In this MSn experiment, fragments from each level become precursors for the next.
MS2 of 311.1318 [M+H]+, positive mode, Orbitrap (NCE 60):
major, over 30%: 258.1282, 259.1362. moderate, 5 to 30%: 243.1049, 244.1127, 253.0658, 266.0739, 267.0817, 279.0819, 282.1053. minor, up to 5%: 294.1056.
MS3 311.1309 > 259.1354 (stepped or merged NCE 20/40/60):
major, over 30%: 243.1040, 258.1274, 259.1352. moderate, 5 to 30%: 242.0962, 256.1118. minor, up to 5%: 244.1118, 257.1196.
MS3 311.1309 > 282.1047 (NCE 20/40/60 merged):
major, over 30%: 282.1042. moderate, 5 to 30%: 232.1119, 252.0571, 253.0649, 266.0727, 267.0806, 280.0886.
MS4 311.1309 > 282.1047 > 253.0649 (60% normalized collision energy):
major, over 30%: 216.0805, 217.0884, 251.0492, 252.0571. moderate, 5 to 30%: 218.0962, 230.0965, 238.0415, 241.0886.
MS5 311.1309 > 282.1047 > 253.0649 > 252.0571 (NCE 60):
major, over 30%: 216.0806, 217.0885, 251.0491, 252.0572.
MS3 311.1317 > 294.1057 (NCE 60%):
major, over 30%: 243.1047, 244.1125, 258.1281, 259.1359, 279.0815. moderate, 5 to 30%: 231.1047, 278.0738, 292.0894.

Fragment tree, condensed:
C19H20ClN2+ -(ClH3N)-> C19H17N+
C19H20ClN2+ -(CH3N)-> C18H17ClN+ -(C2H5)-> C16H12ClN+ -(H)-> C16H11ClN+
C19H20ClN2+ -(H3N)-> C19H17ClN+
Formula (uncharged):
C19H19ClN2
Enter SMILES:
c12cccnc1C(=C1CCNCC1)c1ccc(Cl)cc1CC2
What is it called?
Desloratadine
